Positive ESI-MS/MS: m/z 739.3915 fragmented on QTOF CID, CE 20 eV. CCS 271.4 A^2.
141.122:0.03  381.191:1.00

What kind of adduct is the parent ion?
[2M+Na]+
What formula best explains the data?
C19H26N4O3
